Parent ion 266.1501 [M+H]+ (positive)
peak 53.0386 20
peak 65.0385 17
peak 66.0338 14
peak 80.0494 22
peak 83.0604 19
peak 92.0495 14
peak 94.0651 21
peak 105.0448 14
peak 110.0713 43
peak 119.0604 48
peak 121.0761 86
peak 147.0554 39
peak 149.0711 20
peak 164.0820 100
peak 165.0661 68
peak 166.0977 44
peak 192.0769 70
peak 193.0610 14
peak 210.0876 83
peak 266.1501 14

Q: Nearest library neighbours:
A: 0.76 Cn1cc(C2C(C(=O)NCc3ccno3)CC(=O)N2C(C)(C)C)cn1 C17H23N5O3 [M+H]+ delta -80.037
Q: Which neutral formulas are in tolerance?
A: C13H19N3O3 (+0.7 ppm), C11H21F2N3S (+1.5 ppm), C10H20FN3O4 (-3.6 ppm), C8H20ClN7O (+3.9 ppm), C7H20N7O2P (+4.6 ppm)
Q: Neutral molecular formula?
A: C13H19N3O3
Q: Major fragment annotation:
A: 210.0876 C9H12N3O3+, 164.0820 C8H10N3O+, 121.0761 C7H9N2+
Q: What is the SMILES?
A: Cn1cc(C2C(C(=O)O)CC(=O)N2C(C)(C)C)cn1
Q: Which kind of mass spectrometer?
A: Orbitrap ID-X, MSn scans merged into one pseudo-MS2
Q: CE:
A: NCE 15/20/30/40/60 merged
